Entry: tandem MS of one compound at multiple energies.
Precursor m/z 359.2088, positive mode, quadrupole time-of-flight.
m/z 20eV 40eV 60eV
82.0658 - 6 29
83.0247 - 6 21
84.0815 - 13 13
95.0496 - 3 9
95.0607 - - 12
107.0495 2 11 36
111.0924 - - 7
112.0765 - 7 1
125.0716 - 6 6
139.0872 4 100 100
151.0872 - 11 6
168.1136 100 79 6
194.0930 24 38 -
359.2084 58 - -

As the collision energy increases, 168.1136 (C8H14N3O+) gives way to 139.0872 (C7H11N2O+) as the dominant ion.
{"adduct": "[M+H]+", "fragments": "194.0930 C9H12N3O2+; 168.1136 C8H14N3O+; 151.0872 C8H11N2O+; 139.0872 C7H11N2O+; 107.0495 C7H7O+; 95.0607 C5H7N2+; 84.0815 C5H10N+; 83.0247 C3H3N2O+", "formula": "C19H26N4O3", "smiles": "Cc1noc(C2CCCN(C(=O)NC(C)CCc3ccc(O)cc3)C2)n1", "name": "N-[4-(4-hydroxyphenyl)butan-2-yl]-3-(3-methyl-1,2,4-oxadiazol-5-yl)piperidine-1-carboxamide"}
